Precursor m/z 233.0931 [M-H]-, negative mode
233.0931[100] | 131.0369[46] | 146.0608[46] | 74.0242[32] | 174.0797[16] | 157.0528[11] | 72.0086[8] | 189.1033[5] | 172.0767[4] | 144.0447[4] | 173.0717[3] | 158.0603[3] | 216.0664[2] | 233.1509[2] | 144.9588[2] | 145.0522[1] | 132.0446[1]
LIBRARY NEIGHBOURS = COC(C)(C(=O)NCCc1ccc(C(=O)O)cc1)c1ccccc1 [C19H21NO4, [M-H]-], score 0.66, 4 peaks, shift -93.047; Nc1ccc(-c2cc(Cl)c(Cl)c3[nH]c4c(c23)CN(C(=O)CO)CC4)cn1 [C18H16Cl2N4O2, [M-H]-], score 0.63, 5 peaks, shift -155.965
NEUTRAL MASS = 234.1004
FORMULA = C12H14N2O3
FRAGMENTS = 189.1033 C11H13N2O-; 174.0797 C10H10N2O-; 172.0767 C11H10NO-; 157.0528 C10H7NO-; 146.0608 C9H8NO-; 131.0369 C8H5NO-; 74.0242 C2H4NO2-; 72.0086 C2H2NO2-
NEUTRAL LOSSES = CO2 (carbon dioxide) to 189.1033
NP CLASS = Amino acids and Peptides; Small peptides; Aminoacids
SMILES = COc1ccc2[nH]cc(CC(N)C(=O)O)c2c1
NAME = 5-Methoxy-dl-tryptophan
REPORTED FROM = Solanum lycopersicum
INSTRUMENT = Orbitrap ID-X
COLLISION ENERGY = stepped or merged NCE 20/30/60
